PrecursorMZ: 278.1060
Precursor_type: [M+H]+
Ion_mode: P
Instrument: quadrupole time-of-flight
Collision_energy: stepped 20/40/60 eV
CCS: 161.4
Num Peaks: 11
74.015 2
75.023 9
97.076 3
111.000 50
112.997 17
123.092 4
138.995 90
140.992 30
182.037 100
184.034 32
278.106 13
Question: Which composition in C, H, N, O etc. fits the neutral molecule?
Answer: C14H16ClN3O
Question: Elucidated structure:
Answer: Cc1cc(C)n(CCNC(=O)c2ccccc2Cl)n1
